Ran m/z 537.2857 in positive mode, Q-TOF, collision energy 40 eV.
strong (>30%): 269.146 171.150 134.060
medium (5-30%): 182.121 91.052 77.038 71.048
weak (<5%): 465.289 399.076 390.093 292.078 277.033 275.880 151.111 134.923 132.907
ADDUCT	[2M+H]+
FORMULA	C14H18F2N2O
FRAGMENTS	269.146 C14H19F2N2O+; 134.060 C8H8NO+; 77.038 C6H5+
GROUPS	amide, secondary amine, benzene ring
NAME	3-({[1-(3,3-difluorocyclobutyl)ethyl]amino}methyl)benzamide
SMILES	c1ccc(C(N)=O)cc1CNC(C)C1CC(F)(F)C1
